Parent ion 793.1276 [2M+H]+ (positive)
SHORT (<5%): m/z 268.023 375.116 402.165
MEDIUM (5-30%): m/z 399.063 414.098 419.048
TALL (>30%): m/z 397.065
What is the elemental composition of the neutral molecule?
C17H14F2N2O5S
Instrument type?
Bruker timsTOF Pro 2
Collision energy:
20 eV
CCS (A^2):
262.9
